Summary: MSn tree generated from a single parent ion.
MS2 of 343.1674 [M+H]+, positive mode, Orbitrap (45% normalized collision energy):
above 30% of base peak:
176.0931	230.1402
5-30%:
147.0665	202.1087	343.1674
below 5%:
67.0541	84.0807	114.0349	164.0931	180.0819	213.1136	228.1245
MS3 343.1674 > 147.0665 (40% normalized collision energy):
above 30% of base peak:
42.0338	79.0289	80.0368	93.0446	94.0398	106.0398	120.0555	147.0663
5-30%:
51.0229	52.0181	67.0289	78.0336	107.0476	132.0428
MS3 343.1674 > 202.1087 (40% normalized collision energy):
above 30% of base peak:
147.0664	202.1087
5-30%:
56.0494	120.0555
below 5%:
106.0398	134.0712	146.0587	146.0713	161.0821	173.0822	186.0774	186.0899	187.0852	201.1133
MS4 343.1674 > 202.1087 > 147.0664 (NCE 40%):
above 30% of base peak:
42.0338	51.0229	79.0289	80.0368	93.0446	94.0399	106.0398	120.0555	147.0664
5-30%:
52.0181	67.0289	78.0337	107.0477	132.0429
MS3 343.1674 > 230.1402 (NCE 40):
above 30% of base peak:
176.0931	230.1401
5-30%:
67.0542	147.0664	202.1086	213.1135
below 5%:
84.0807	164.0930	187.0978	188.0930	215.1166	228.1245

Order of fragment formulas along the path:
C17H20FN6O+ -(C10H13FN2O)-> C7H7N4+
C17H20FN6O+ -(C7H8FNO)-> C10H12N5+ -(C3H5N)-> C7H7N4+
C17H20FN6O+ -(C5H4FNO)-> C12H16N5+
Formula	C17H19FN6O
Name	2-[(1-{1,6-dimethyl-1H-pyrazolo[3,4-d]pyrimidin-4-yl}pyrrolidin-3-yl)methoxy]-5-fluoropyridine
Smiles	Cc1nc(N2CCC(COc3ccc(F)cn3)C2)c2cnn(C)c2n1
